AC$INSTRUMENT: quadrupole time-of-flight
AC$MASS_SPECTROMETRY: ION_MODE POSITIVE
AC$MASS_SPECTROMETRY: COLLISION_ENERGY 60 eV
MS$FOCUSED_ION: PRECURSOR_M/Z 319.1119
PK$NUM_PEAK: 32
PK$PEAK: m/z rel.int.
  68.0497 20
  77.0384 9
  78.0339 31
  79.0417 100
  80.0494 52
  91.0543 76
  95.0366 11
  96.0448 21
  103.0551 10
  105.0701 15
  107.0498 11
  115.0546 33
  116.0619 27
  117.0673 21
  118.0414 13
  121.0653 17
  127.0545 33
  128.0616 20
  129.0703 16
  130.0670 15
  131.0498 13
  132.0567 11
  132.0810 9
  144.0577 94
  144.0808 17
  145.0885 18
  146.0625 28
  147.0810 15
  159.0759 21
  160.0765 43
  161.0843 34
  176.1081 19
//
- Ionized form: [M+H]+
- Formula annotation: C16H18N2O3S
- Compound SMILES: COc1ccccc1C1CCN(S(=O)(=O)c2cccnc2)C1
